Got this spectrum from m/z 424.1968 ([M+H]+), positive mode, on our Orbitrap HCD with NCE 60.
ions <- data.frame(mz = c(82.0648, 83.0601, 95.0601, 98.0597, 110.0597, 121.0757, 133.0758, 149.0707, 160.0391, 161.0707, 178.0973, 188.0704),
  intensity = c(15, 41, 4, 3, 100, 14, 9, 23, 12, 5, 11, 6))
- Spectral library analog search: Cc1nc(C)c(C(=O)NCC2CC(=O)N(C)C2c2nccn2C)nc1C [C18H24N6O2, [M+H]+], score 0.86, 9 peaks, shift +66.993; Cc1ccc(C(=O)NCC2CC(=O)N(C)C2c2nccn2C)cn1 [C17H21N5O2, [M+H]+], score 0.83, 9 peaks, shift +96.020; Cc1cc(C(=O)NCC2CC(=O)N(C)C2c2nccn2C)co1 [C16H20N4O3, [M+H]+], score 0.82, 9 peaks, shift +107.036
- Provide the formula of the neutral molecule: C22H25N5O4
- Annotate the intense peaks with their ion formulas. 149.0707 C8H9N2O+, 110.0597 C6H8NO+, 83.0601 C4H7N2+
- Propose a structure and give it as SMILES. CN1C(=O)CC(CNC(=O)CCCN2C(=O)c3ccccc3C2=O)C1c1nccn1C
